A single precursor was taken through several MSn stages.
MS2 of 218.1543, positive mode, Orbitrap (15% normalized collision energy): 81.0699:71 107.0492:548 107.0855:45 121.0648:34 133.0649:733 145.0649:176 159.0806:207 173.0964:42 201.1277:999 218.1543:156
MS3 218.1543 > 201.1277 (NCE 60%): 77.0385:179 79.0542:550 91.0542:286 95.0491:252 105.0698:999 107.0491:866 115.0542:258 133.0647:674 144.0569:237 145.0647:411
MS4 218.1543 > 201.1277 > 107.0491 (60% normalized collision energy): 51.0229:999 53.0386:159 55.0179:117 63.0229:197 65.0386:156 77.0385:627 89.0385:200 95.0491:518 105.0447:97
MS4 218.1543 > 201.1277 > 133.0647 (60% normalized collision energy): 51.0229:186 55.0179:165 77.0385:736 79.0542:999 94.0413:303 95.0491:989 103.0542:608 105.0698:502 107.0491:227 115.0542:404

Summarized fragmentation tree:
C14H20NO+ -(H3N)-> C14H17O+ -(C7H10)-> C7H7O+
C14H20NO+ -(H3N)-> C14H17O+ -(C5H8)-> C9H9O+
How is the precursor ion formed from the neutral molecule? [M+H-H2O]+
Molecular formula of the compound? C14H21NO2
Into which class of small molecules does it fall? Organic oxygen compounds > Organooxygen compounds > Alcohols and polyols
Can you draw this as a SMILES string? NCC(c1ccc(O)cc1)C1(O)CCCCC1
